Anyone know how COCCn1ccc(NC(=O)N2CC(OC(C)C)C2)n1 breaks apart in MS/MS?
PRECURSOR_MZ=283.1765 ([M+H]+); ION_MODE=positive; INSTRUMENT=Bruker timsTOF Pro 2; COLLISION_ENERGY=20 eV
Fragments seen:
116.1074  0.46 (C6H14NO+)
136.0510  0.06 (C6H6N3O+)
168.0772  1.00 (C7H10N3O2+)
283.1769  1.00 (C13H23N4O3+)
CCS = 170.5
